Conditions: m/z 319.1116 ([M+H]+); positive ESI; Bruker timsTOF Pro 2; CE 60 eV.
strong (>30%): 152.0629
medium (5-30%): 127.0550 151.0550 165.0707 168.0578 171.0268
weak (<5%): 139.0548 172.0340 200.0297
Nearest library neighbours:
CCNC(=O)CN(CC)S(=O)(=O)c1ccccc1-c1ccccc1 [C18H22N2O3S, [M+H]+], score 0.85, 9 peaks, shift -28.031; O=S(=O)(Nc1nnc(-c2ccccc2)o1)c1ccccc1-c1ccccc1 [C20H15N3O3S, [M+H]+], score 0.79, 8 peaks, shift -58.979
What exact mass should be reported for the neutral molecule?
318.1038
Formula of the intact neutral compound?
C16H18N2O3S
Translate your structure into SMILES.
c1(-c2ccccc2S(=O)(=O)N(C)CC(=O)NC)ccccc1
What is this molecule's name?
N-methyl-2-{N-methyl[1,1'-biphenyl]-2-sulfonamido}acetamide
